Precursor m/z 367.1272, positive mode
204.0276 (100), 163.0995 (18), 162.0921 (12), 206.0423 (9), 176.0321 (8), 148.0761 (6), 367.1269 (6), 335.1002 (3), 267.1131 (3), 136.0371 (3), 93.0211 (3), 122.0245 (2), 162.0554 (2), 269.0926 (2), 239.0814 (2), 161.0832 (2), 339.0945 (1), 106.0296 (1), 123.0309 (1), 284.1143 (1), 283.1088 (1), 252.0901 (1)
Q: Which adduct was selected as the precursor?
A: [M+H]+
Q: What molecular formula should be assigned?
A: C18H17F3N2O3
Q: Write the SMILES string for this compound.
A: c1nc(OCC(F)(F)F)ccc1C(=O)N1CCCc2cc(OC)ccc21
Q: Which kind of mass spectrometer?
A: Bruker timsTOF Pro 2
Q: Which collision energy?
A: 40 eV
Q: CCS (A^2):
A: 184.0
